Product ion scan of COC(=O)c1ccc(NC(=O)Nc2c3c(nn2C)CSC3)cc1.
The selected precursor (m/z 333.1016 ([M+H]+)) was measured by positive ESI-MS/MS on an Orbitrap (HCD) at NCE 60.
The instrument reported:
small peaks at m/z 93.057, 100.021, 112.087, 120.044.
mid-size peaks at m/z 123.079, 156.059, 182.038.
big peaks at m/z 110.071, 136.050.
